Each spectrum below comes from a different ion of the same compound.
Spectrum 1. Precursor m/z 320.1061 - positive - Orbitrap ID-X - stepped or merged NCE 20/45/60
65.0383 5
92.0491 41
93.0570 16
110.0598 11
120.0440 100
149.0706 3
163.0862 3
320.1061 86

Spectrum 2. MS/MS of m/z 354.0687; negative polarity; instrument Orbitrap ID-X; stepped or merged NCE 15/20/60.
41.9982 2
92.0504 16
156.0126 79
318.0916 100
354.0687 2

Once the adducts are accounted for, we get 319.0988 from 320.1061 as [M+H]+, 319.0993 from 354.0687 as [M+Cl]-.
Q: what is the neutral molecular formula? C15H17N3O3S
What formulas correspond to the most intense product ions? from the [M+Cl]- precursor, 318.0916 C15H16N3O3S-; 156.0126 C6H6NO2S-; 92.0504 C6H6N-
Propose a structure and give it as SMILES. Cc1ccc(C(=O)NCCNS(=O)(=O)c2ccccc2)cn1
Known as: N-(2-Benzenesulfonylamino-ethyl)-6-methyl-nicotinamide
